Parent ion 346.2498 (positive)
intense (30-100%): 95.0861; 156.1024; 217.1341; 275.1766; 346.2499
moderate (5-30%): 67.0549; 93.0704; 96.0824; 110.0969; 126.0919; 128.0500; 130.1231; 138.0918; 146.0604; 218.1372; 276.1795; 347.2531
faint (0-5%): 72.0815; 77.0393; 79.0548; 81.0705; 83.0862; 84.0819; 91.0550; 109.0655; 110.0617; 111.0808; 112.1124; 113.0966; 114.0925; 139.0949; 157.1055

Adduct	[M+H]+
Neutral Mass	345.2416
Formula	C20H31N3O2
Fragments	275.1766 C16H23N2O2+; 217.1341 C13H17N2O+; 156.1024 C8H14NO2+; 138.0918 C8H12NO+; 95.0861 C7H11+
Smiles	O=C(NCC(c1ccccc1)N1CCCC1)N1CCC(CCO)CC1
Instrument	Bruker timsTOF Pro 2
Collision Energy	20/40/60 eV combined
Ccs	190.9
